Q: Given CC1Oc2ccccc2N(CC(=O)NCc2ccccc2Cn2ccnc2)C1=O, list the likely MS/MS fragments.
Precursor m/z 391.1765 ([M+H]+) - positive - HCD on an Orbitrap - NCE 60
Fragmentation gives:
>30%	148.075 [C9H10NO+],120.044 [C7H6NO+]
5-30%	120.080 [C8H10N+],93.070 [C7H9+]
<5%	131.049 [C9H7O+],176.071 [C10H10NO2+],91.054 [C7H7+],121.065 [C8H9O+]
